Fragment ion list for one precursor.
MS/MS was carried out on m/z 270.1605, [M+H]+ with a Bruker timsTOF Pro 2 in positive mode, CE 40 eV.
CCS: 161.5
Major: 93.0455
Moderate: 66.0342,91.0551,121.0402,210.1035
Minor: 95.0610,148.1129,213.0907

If [M+H]+ is correct, the neutral compound is 270.1605 - 1.0073 = 269.1532 Da.
Accurate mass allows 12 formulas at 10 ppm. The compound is C16H19N3O (+1.5 ppm, 9 rings plus double bonds).
Given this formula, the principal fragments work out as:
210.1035 C13H12N3+, loss of C3H8O
121.0402 C6H5N2O+, loss of C10H15N
95.0610 C5H7N2+, loss of C11H13NO
93.0455 C5H5N2+, loss of C11H15NO
91.0551 C7H7+, loss of C9H13N3O
66.0342 C4H4N+, loss of C12H16N2O
Observed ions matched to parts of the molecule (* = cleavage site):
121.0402 *C(=O)c1cnc(C)cn1
95.0610 *c1cnc(C)cn1
93.0455 *c1cnc(C)cn1
91.0551 *c1ccccc1C
Answer: 5-methyl-N-(2-methylphenyl)-N-(propan-2-yl)pyrazine-2-carboxamide; C16H19N3O; Cc1cnc(C(=O)N(c2ccccc2C)C(C)C)cn1
